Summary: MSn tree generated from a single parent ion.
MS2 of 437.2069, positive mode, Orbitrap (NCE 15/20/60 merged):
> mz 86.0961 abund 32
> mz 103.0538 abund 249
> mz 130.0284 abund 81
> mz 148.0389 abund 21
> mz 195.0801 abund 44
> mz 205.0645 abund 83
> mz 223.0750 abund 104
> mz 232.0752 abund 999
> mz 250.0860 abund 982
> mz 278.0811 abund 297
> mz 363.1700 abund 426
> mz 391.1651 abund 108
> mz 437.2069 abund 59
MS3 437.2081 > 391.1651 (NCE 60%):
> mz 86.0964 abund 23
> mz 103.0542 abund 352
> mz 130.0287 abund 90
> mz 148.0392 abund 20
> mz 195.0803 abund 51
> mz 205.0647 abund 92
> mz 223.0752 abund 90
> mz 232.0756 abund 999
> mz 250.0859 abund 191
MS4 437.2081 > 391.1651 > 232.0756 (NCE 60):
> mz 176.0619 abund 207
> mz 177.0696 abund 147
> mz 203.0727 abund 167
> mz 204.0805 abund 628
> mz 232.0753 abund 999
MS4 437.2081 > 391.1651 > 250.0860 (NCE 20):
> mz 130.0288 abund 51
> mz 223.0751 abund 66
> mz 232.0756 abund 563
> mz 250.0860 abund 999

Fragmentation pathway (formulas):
C25H29N2O5+ -(C2H6O)-> C23H23N2O4+ -(C7H13NO3)-> C16H10NO+
C25H29N2O5+ -(C2H6O)-> C23H23N2O4+ -(C7H11NO2)-> C16H12NO2+
Fragmented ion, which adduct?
[M+H]+
MolecularFormula:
C25H28N2O5
Structure, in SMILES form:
CCOC(=O)C(CC(C)C)NC(=O)C(Cc1ccccc1)N1C(=O)c2ccccc2C1=O
